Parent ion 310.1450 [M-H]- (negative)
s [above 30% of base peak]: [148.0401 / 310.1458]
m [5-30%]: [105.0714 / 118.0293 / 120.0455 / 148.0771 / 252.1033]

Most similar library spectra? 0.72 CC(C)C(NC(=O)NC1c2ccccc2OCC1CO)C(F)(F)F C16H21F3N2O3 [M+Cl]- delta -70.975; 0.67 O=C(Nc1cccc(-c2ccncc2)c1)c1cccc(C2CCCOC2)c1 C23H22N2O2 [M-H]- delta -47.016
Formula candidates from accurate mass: C19H21NO3 (+0.4 ppm), C14H22ClN5O (+3.2 ppm), C14H30ClNS2 (+4.7 ppm); 30 CHNOPSFCl formulas within 10 ppm
Which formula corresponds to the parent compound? C19H21NO3
Can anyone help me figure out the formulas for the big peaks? 148.0771 C9H10NO-, 148.0401 C8H6NO2-, 120.0455 C7H6NO-
Please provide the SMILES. Cc1ccccc1CC(=O)NC1c2ccccc2OCC1CO
Which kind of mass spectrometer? Bruker timsTOF Pro 2
Which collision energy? 20 eV
Collision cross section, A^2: 173.9
